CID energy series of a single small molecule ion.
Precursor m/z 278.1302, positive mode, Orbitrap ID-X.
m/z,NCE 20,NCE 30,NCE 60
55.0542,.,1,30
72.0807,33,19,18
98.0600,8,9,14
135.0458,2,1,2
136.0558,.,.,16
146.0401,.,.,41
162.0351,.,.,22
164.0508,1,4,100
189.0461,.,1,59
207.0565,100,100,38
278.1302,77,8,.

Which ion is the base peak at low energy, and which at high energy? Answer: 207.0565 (C10H8FN2O2+) and 164.0508 (C9H7FNO+), respectively.
{"adduct": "[M+H]+", "fragments": "207.0565 C10H8FN2O2+, 189.0461 C10H6FN2O+, 164.0508 C9H7FNO+, 162.0351 C9H5FNO+, 146.0401 C9H5FN+, 136.0558 C8H7FN+, 98.0600 C5H8NO+, 72.0807 C4H10N+", "formula": "C14H16FN3O2", "smiles": "O=C1NCCc2c1ccc(NC(=O)N1CCCC1)c2F"}
